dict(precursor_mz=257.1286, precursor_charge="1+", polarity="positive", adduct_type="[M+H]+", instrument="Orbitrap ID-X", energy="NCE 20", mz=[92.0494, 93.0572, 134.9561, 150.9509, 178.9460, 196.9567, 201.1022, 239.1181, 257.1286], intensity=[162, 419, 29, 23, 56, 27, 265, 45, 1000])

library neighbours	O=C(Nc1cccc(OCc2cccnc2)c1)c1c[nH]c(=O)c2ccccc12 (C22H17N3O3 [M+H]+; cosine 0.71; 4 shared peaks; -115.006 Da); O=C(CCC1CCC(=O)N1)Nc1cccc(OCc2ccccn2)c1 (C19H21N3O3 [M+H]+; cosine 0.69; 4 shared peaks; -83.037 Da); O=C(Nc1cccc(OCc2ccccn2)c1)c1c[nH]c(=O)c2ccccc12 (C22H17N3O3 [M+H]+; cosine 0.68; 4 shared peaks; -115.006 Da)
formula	C15H16N2O2
fragments	239.1181 C15H15N2O+, 201.1022 C12H13N2O+, 93.0572 C6H7N+, 92.0494 C6H6N+
neutral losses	H2O (water) to 239.1181
groups	amide, benzene ring, pyridine
smiles	CCC(=O)Nc1cccc(OCc2cccnc2)c1
